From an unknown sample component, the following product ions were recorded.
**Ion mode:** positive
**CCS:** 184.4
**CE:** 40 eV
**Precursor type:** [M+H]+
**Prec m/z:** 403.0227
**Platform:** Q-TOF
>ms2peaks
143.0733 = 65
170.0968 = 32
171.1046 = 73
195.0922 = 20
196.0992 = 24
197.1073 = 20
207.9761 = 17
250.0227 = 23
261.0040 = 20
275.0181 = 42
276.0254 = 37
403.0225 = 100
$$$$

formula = C17H15BrN4OS
smiles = O=c1ccnc2sc(N3c4ccc(Br)cc4C4CCCCC43)nn12
